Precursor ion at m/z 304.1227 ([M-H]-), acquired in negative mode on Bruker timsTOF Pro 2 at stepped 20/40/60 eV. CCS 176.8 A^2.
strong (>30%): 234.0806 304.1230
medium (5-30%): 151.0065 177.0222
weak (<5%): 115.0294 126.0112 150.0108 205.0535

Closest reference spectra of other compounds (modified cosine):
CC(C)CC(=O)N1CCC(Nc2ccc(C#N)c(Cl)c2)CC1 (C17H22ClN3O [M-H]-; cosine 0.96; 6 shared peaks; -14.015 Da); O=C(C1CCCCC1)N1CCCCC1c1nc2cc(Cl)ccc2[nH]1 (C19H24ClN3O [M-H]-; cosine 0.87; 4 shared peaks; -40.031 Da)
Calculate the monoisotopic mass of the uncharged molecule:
305.1295
Proposed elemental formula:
C16H20ClN3O
Substructures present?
amide; aniline nitrogen; nitrile; benzene ring; piperidine; aryl chloride
Annotation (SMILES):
CCCC(=O)N1CCC(Nc2cccc(Cl)c2C#N)CC1
